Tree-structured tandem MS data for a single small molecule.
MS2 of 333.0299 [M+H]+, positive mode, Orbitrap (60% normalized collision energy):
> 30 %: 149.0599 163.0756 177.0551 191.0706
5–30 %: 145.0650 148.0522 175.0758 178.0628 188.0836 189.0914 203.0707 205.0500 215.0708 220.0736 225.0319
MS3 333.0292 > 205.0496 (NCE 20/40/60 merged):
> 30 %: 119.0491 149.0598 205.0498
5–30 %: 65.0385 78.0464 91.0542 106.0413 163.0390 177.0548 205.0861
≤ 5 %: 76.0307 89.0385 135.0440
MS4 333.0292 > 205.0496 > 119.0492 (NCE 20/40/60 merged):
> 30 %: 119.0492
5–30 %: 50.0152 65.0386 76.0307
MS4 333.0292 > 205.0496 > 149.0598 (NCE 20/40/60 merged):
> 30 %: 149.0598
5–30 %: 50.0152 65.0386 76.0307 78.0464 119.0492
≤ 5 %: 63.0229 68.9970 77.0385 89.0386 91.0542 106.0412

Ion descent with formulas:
C14H15Cl2O5+ -(C3H6Cl2O)-> C11H9O4+ -(C2O2)-> C9H9O2+
Elemental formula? C14H14Cl2O5
Superclass/class: Phenylpropanoids and polyketides > Isocoumarins and derivatives
SMILES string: COc1cc(OC)c2c(=O)oc(CC(O)C(Cl)Cl)cc2c1
Proper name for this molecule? 3-(3,3-dichloro-2-hydroxypropyl)-6,8-dimethoxyisochromen-1-one
